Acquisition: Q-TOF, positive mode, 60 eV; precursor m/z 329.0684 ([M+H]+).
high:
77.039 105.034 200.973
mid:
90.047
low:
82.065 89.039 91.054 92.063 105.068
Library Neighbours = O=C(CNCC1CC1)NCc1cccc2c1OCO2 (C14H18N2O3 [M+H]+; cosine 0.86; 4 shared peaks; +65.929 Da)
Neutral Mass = 328.0615
Formula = C17H13ClN2O3
Precursor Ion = C17H14ClN2O3+
Fragments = 105.034 C7H5O+, 91.054 C7H7+, 90.047 C7H6+, 77.039 C6H5+
Name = N-[2-chloro-4-(methylcarbamoyl)phenyl]-1-benzofuran-3-carboxamide
Smiles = CNC(=O)c1ccc(NC(=O)c2coc3ccccc23)c(Cl)c1
